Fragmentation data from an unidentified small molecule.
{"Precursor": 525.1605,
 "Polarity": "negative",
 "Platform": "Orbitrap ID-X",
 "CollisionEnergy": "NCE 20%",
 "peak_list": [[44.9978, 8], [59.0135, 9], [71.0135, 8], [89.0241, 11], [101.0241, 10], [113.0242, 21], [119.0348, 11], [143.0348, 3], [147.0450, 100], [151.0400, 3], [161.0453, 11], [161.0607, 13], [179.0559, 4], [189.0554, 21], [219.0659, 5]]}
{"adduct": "[M+HCOO]-", "formula": "C23H28O11", "smiles": "COC(=O)C1=CC(O)C(O)C(OC2OC(CO)C(O)C(O)C2OC(=O)C=Cc2ccccc2)C1"}
